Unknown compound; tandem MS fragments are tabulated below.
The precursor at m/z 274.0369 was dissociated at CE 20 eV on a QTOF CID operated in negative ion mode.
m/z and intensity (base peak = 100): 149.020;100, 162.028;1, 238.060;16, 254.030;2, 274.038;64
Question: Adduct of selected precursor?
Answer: [M-H]-
Question: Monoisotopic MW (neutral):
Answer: 275.0437
Question: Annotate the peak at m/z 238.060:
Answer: C11H7F3N3-
Question: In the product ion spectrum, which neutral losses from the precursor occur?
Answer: ClH (hydrogen chloride) to 238.060
Question: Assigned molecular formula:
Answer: C11H9ClF3N3
Question: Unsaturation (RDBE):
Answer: 7
Question: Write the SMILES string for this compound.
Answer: FC(F)(F)c1c[nH]c(NCc2ccccc2Cl)n1
